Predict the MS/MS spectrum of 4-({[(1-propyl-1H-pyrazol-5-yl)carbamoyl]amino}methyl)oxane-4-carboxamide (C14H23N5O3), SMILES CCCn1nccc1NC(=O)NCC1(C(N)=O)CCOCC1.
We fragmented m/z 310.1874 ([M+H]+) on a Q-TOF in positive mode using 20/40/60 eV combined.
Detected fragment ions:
- high, 30-100%: 110.035 [C4H4N3O+]; 142.087 [C7H12NO2+]; 152.082 [C7H10N3O+]; 159.114 [C7H15N2O2+]
- mid, 5-30%: 82.040 [C3H4N3+]; 84.056 [C3H6N3+]; 126.103 [C6H12N3+]; 293.161 [C14H21N4O3+]
